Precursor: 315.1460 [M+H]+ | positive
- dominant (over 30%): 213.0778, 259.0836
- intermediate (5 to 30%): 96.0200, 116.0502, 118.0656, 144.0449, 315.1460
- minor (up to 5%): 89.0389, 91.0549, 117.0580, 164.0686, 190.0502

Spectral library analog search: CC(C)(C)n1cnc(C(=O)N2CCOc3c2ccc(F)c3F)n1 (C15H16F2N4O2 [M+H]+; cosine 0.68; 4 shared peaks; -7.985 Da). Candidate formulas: C14H23N2O4P (-2.6 ppm), C16H18N4O3 (+2.7 ppm), C10H20F2N4O5 (-4.6 ppm), C8H23ClN8OS (-5.4 ppm), C13H19F5N2O (-9.6 ppm); 40 CHNOPSFCl formulas within 10 ppm. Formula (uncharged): C16H18N4O3. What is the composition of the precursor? C16H19N4O3+. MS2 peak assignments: 259.0836 C12H11N4O3+, 213.0778 C11H9N4O+, 144.0449 C9H6NO+, 118.0656 C8H8N+, 96.0200 C3H2N3O+. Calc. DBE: 10. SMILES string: CC(C)(C)n1cnc(C(=O)N2CC(C(=O)O)c3ccccc32)n1. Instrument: Bruker timsTOF Pro 2. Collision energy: stepped 20/40/60 eV. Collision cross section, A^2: 173.0.
